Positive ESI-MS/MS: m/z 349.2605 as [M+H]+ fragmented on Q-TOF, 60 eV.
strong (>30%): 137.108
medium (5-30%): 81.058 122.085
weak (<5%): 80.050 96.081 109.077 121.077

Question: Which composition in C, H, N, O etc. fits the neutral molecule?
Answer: C19H32N4O2
Question: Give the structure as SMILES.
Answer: Cc1nn(C)c(C)c1C(C)C(=O)N(CC1CC1)CC1CN(C)CCO1
